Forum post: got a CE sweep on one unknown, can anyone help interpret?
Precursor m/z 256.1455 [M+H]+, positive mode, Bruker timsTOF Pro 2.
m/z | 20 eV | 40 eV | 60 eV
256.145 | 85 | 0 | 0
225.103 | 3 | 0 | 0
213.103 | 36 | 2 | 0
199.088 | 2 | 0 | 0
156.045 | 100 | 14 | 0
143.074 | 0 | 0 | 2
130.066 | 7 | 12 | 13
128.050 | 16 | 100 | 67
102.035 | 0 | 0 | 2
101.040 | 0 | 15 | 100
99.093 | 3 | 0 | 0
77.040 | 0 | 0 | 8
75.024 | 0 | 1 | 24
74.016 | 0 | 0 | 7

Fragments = 213.103 C13H13N2O+, 156.045 C10H6NO+, 130.066 C9H8N+, 128.050 C9H6N+
Formula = C15H17N3O
Smiles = CN1CCN(C(=O)c2ccnc3ccccc23)CC1
